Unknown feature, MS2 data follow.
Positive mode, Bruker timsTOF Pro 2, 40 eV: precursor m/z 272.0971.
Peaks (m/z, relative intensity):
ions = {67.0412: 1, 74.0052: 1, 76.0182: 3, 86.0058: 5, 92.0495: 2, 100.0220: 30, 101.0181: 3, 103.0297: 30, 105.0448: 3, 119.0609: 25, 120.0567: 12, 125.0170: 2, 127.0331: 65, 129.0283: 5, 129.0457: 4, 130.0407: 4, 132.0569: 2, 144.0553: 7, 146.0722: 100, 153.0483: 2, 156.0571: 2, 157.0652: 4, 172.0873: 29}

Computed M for [M+H]+: 272.0971 - 1.0073 = 271.0898
At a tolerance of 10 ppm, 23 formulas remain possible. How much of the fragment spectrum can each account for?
C10H14FN5OS -1.8 ppm, 99%
C13H13N5S +2.4 ppm, 99%
C10H11F2N5O2 +6.4 ppm, 99%
Tie-break: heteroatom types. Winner C13H13N5S (+2.4 ppm, RDBE 10); runner-up C10H11F2N5O2 needs more element kinds.
Reading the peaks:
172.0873 C10H10N3+, loss of C3H4N2S
146.0722 C8H8N3+, loss of C5H6N2S
144.0553 C8H6N3+, loss of C5H8N2S
127.0331 C5H7N2S+, loss of C8H7N3
120.0567 C6H6N3+, loss of C7H8N2S
119.0609 C7H7N2+, loss of C6H7N3S
103.0297 C6H3N2+, loss of C7H11N3S
Substructure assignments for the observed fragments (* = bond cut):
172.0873 *CCN(CC*)c1ccc(C#N)cn1
120.0567 *N(*)c1ccc(C#N)cn1
103.0297 *c1ccc(C#N)cn1
Structure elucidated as N#Cc1ccc(N2CCN(c3nccs3)CC2)nc1; its formula is C13H13N5S.
